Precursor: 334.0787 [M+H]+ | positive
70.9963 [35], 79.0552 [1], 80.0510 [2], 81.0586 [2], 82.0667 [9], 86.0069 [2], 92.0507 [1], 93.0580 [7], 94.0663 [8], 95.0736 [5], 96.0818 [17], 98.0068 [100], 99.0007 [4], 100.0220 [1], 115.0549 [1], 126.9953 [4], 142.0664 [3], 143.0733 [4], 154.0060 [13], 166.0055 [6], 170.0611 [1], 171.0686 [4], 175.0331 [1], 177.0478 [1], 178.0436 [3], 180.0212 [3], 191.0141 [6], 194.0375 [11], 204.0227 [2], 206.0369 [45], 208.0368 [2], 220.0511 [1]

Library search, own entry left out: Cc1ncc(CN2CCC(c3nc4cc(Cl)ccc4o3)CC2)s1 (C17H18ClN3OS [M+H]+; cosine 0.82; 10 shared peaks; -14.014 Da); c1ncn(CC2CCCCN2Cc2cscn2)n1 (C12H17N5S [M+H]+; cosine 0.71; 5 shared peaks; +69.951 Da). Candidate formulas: C16H10F3N3O2 (-3.3 ppm), C16H16ClN3OS (+3.5 ppm), C19H12FN3S (-6.5 ppm); 80 CHNOPSFCl formulas within 10 ppm. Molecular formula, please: C16H16ClN3OS. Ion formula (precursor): C16H17ClN3OS+. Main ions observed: 206.0369 C11H9ClNO+, 98.0068 C4H4NS+, 96.0818 C6H10N+. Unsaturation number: 10. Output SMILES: N1(Cc2cscn2)CCC(c2nc3cc(Cl)ccc3o2)CC1. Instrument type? Bruker timsTOF Pro 2. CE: 60 eV. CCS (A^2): 175.5.
